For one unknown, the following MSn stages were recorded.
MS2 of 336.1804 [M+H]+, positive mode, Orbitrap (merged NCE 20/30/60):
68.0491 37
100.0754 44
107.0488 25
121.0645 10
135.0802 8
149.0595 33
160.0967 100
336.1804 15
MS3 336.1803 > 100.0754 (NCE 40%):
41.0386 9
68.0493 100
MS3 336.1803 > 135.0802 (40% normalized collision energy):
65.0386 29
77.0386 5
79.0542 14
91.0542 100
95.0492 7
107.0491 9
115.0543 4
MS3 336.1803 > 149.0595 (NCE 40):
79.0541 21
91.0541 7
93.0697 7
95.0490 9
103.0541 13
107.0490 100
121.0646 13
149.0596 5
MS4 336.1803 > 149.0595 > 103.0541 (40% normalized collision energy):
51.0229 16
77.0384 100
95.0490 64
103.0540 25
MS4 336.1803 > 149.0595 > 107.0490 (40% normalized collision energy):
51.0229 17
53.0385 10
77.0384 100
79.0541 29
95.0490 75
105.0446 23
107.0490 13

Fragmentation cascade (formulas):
C18H26NO5+ -(C13H16O4)-> C5H10NO+
C18H26NO5+ -(C9H15NO4)-> C9H11O+
C18H26NO5+ -(C9H17NO3)-> C9H9O2+ -(CH2O2)-> C8H7+
C18H26NO5+ -(C9H17NO3)-> C9H9O2+ -(C2H2O)-> C7H7O+
Question: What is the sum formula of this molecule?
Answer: C18H25NO5
Question: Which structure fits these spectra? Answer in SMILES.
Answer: COC1CC(C(=O)OC)N(C(=O)CCc2ccccc2OCC)C1
